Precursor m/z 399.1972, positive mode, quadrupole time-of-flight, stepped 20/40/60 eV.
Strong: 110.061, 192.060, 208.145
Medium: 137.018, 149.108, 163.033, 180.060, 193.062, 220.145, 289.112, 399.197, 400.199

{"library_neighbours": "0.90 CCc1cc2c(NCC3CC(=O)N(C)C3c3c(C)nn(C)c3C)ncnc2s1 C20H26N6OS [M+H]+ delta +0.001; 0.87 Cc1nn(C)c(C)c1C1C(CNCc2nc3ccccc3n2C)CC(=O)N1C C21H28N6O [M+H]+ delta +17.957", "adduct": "[M+H]+", "candidate_formulas": "C17H33ClFN2O3P (-0.5 ppm), C22H29F3OS (+2.0 ppm), C20H26N6OS (+2.6 ppm), C27H26O3 (+4.3 ppm), C22H27ClN4O (+6.5 ppm); 95 CHNOPSFCl formulas within 10 ppm", "formula": "C20H26N6OS", "smiles": "N(CC1CC(=O)N(C)C1c1c(C)nn(C)c1C)c1nc(CC)nc2sccc12"}
